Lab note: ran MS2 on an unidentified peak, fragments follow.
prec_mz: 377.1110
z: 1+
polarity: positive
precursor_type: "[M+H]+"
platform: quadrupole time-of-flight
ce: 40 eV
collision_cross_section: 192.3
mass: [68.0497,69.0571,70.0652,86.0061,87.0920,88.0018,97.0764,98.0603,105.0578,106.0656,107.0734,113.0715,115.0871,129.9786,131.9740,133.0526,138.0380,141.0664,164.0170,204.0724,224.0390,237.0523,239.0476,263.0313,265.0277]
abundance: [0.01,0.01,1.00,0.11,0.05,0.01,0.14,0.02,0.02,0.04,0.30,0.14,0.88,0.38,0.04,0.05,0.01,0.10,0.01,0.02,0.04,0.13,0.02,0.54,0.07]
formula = C17H20N4O2S2
groups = lactam; urea; benzene ring; thiazole
smiles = Cc1csc(Sc2ccc(NC(=O)NC3CCCNC3=O)c(C)c2)n1
